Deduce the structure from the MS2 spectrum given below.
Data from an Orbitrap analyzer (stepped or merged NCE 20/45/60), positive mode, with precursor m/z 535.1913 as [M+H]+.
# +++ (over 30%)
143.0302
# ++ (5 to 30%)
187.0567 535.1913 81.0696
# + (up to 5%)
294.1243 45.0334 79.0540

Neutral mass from [M+H]+: 535.1913 - 1.0073 = 534.1840 Da.
Taking C27H24F2N6O4 from the 259 candidates at 5 ppm (+2.5 ppm error, RDBE 18).
How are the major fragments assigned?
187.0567 C9H9F2O2+, loss of C18H16N6O2
143.0302 C7H5F2O+, loss of C20H20N6O3
Each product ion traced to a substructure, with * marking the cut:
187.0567 *Cc1c(F)cc(OCCO)cc1F
Formula C27H24F2N6O4 - structure COc1cnccc1Nc1nc(-c2nn(Cc3c(F)cc(OCCO)cc3F)c3ccccc23)ncc1OC.
What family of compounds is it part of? Indazoles
